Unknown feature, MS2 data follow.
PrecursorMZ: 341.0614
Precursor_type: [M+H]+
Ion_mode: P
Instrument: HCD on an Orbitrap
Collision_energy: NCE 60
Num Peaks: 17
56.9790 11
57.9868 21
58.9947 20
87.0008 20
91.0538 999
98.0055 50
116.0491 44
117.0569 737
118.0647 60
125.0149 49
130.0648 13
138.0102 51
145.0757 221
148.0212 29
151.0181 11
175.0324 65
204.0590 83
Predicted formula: C17H13ClN4S. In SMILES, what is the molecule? Clc1ccc(C2=CSc3nnc(Cc4ccccc4)n3N2)cc1.
